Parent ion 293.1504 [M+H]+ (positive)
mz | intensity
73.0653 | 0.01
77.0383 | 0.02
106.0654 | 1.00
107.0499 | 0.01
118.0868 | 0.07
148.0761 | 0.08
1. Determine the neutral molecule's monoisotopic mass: 292.1423
2. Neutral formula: C15H20N2O4
3. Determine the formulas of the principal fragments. 148.0761 C9H10NO+; 118.0868 C5H12NO2+; 106.0654 C7H8N+
4. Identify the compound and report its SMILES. COC(=O)C(C)(C)NC(=O)Cc1ccc(NC(C)=O)cc1
5. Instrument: Bruker timsTOF Pro 2
6. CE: 40 eV
7. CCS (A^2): 170.3
